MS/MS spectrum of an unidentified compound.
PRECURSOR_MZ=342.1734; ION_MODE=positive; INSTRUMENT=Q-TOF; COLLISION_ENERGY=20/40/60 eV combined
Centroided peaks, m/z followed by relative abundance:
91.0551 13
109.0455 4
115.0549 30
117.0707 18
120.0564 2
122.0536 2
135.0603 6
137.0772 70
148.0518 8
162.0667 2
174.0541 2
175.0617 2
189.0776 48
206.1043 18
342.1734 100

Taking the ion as [M+H]+, the neutral mass is 342.1734 - 1.0073 = 341.1661 Da.
Accurate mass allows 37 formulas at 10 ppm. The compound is C18H20FN5O (+2.7 ppm, 11 rings plus double bonds).
Main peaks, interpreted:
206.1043 C9H12N5O+, loss of C9H9F
189.0776 C9H9N4O+, loss of C9H12FN
148.0518 C7H6N3O+, loss of C11H15FN2
137.0772 C9H10F+, loss of C9H11N5O
135.0603 C9H8F+, loss of C9H13N5O
109.0455 C7H6F+, loss of C11H15N5O; fluorobenzyl
The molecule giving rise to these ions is Cc1cc(F)ccc1C(C)NC(=O)c1cn(C)nc1-c1cnn(C)c1 (C18H20FN5O).
